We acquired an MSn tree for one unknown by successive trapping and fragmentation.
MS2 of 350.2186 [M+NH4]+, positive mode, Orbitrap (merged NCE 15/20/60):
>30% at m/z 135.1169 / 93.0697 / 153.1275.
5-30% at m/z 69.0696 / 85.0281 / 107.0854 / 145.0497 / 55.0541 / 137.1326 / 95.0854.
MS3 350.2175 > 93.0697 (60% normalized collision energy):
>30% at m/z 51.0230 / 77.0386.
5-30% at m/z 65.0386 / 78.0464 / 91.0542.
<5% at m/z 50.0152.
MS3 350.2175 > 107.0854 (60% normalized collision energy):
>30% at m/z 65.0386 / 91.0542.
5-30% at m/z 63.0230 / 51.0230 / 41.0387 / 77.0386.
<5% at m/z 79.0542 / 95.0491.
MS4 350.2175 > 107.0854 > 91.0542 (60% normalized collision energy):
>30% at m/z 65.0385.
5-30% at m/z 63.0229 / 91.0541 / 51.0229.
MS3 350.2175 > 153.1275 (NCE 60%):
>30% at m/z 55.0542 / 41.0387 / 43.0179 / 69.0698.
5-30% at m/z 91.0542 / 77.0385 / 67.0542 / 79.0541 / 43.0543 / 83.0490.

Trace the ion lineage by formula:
C16H32NO7+ -(C9H23NO7)-> C7H9+
C16H32NO7+ -(C8H21NO7)-> C8H11+ -(CH4)-> C7H7+
C16H32NO7+ -(C6H15NO6)-> C10H17O+
- Which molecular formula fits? C16H28O7
- SMILES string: CC(C)=CCC(O)C(C)=CCOC1OC(CO)C(O)C(O)C1O
- Compound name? Rosiridin
